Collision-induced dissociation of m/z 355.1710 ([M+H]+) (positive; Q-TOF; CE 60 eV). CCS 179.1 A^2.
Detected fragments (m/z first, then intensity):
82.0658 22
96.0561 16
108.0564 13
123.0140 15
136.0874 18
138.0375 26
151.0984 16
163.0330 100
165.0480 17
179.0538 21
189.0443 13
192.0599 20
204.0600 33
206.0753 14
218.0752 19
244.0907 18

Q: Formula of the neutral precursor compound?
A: C18H22N6S
Q: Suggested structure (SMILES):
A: Cc1nc(N2CCC(c3nncn3C3CC3)CC2)c2c(C)csc2n1
